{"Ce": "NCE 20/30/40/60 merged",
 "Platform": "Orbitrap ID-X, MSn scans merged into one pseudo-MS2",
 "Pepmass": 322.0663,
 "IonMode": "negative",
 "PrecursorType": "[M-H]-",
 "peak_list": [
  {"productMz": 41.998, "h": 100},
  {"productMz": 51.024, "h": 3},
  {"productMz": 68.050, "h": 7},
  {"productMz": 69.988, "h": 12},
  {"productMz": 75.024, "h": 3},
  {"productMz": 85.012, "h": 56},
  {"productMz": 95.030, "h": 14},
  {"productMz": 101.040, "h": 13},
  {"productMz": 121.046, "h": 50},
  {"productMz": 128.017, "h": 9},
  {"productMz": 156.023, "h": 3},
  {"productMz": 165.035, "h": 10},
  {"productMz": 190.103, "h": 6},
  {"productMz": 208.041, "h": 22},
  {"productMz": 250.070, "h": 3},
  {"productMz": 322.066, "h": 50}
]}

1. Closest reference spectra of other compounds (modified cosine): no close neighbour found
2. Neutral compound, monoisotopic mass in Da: 323.0740
3. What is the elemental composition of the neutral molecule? C14H14FN3O3S
4. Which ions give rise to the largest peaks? 165.035 C9H6FO2-, 121.046 C8H6F-, 101.040 C8H5-, 95.030 C6H4F-, 41.998 CNO-
5. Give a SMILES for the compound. CCc1nnsc1C(=O)NC(CC(=O)O)c1ccc(F)cc1
